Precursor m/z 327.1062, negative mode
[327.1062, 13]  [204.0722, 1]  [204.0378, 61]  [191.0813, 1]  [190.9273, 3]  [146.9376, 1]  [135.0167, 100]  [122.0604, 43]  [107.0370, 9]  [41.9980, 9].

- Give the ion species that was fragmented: [M-H]-
- Possible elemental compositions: C19H20O3S (+0.5 ppm), C17H22F2S2 (+1.1 ppm), C20H13FN4 (+3.2 ppm), C14H15F3N4O2 (-3.8 ppm); 31 CHNOPSFCl formulas within 5 ppm
- Empirical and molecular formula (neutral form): C14H15F3N4O2
- Substructure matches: methoxy; urea; benzene ring; pyrazole; trifluoromethyl
- Which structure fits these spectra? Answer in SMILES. c1(C(F)(F)F)ccn(CCNC(=O)Nc2cccc(OC)c2)n1
- Instrument: Orbitrap ID-X
- CE: NCE 15%
